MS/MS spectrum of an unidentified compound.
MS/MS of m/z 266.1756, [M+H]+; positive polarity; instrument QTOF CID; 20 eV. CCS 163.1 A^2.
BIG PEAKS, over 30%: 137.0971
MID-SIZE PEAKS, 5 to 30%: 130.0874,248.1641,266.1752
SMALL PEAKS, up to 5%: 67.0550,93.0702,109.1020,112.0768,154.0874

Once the [M+H]+ adduct is accounted for, M = 266.1756 - 1.0073 = 265.1683 Da.
A 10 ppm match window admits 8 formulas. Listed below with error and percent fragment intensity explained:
C15H23NO3 +2.0 ppm, 96%
C12H24FNO4 -2.3 ppm, 17%
C9H24N5O2P +5.9 ppm, 26%
C8H20FN7O2 +7.8 ppm, 98%
Candidate C15H23NO3 preferred (+2.0 ppm, RDBE 5); candidates such as C8H20FN7O2 achieve the same coverage only with more heteroatom kinds.
Going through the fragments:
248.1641 C15H22NO2+, loss of water (H2O)
137.0971 C9H13O+, loss of C6H11NO2
130.0874 C6H12NO2+, loss of C9H12O
109.1020 C8H13+, loss of C7H11NO3
Give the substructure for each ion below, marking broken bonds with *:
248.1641 *C(=O)C1CCCN(C(=O)C=C2CCC(C)CC2)C1
137.0971 *C(=O)C=C1CCC(C)CC1
130.0874 *N1CCCC(C(=O)O)C1
109.1020 *C=C1CCC(C)CC1
Pretty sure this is CC1CCC(=CC(=O)N2CCCC(C(=O)O)C2)CC1 - formula checks out as C15H23NO3.
